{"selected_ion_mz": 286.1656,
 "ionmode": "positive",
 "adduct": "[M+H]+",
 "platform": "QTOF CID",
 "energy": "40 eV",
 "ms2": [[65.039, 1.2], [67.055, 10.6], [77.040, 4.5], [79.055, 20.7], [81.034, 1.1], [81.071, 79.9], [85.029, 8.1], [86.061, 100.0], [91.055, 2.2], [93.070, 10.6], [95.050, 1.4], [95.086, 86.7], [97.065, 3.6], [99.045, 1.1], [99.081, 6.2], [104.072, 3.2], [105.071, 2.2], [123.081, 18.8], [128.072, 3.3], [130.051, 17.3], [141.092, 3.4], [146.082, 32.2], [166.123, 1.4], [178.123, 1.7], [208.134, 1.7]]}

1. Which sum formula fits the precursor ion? C14H24NO5+
2. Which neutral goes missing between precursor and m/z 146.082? C8H12O2
3. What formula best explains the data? C14H23NO5
4. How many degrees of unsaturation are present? 4
5. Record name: 2-{4-[3-(5-methyloxolan-2-yl)propanoyl]morpholin-3-yl}acetic acid
6. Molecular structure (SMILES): C(=O)(O)CC1COCCN1C(=O)CCC1CCC(C)O1
